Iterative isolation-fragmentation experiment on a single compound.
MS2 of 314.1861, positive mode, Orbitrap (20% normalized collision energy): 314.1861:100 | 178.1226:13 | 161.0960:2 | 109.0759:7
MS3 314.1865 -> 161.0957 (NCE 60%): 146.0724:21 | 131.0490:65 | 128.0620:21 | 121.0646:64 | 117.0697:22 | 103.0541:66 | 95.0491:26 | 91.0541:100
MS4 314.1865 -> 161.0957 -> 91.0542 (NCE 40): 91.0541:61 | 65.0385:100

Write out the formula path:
C18H24N3O2+ -(C7H11N3O)-> C11H13O+ -(C4H6O)-> C7H7+
Which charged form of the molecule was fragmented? [M+H]+. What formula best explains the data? C18H23N3O2. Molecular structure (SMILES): COc1ccc(C2CCN(C(=O)Cc3c(C)n[nH]c3C)C2)cc1.
